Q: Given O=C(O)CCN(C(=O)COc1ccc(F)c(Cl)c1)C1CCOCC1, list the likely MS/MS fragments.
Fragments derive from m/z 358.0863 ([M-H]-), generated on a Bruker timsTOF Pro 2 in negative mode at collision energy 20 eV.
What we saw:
m/z (Th): 144.9865, 286.0654, 358.0856, 172.0979, 228.0597
Relative: 999, 408, 173, 80, 66
assignment: C6H3ClFO-, C13H14ClFNO3-, C16H18ClFNO5-, C8H14NO3-, C11H12ClFNO-
CCS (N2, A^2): 193.2
